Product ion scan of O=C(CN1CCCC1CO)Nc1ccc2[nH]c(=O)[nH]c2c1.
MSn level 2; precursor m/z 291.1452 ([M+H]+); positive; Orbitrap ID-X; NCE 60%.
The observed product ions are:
Big peaks (> 30 %): [44.0493 [C2H6N+]	114.0910 [C6H12NO+]]
Mid-size peaks (5–30 %): [67.0539 [C5H7+]	70.0648 [C4H8N+]	84.0805 [C5H10N+]	85.0645 [C5H9O+]	96.0804 [C6H10N+]]
Small peaks (≤ 5 %): [57.0696 [C4H9+]]
